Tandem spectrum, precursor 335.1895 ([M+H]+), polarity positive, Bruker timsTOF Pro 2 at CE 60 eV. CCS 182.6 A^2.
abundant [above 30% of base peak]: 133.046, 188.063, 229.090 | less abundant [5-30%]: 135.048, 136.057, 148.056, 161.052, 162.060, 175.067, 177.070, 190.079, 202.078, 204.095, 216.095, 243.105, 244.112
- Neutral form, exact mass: 334.1805
- Which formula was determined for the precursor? C17H24FN4O2+
- Fragmentation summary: 229.090 C12H10FN4+; 190.079 C10H9FN3+; 188.063 C10H7FN3+
- Annotate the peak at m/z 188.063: C10H7FN3+
- Loss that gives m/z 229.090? C5H14O2
- Empirical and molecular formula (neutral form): C17H23FN4O2
- DBE: 8
- Functional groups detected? methoxy, tertiary amine, benzene ring, piperazine, pyrazole, aryl fluoride
- Structure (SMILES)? COC(CN1CCN(c2cc(-c3ccccc3F)n[nH]2)CC1)OC
